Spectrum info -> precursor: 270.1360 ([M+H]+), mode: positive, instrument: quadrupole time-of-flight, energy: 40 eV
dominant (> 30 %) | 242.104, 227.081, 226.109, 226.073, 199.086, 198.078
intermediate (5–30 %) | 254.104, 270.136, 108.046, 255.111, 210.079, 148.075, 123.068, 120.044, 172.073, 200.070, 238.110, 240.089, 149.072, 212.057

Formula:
C14H15N5O
Chemical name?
9-ethyl-N-(4-methoxyphenyl)-9H-purin-6-amine
Putative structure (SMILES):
n1cn(CC)c2ncnc(Nc3ccc(OC)cc3)c12
